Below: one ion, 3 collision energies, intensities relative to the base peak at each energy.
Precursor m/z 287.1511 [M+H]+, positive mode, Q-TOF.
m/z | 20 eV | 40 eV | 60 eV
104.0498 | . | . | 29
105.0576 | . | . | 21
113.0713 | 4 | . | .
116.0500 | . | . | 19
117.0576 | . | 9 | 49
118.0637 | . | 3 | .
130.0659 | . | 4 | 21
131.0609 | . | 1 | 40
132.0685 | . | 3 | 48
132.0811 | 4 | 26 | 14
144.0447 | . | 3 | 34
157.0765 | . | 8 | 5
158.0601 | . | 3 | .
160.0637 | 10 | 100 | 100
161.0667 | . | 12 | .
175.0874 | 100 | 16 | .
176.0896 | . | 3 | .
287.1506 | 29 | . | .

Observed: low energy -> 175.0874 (C10H11N2O+) base peak; high energy -> 160.0637 (C9H8N2O+) base peak.
- Fragmentation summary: 175.0874 C10H11N2O+; 160.0637 C9H8N2O+; 144.0447 C9H6NO+; 132.0811 C9H10N+; 132.0685 C8H8N2+; 131.0609 C8H7N2+; 130.0659 C9H8N+; 117.0576 C8H7N+
- Chemical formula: C15H18N4O2
- Compound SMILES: CC(C)c1noc(CNc2cccc3c2CCNC3=O)n1
- Structure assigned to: 5-({[3-(propan-2-yl)-1,2,4-oxadiazol-5-yl]methyl}amino)-1,2,3,4-tetrahydroisoquinolin-1-one
